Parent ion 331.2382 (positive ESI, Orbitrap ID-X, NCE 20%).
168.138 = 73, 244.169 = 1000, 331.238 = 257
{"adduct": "[M+H]+", "candidate_formulas": "C20H30N2O2 (+0.6 ppm), C10H28F2N8O2 (+1.8 ppm), C18H35O3P (-4.4 ppm), C19H35ClO2 (-4.9 ppm); 8 CHNOPSFCl formulas within 5 ppm", "formula": "C20H30N2O2", "groups": "amide, benzene ring", "smiles": "c1cc(NC(=O)C(C)C)ccc1C1(C(=O)NC(C)C)CCCCC1"}
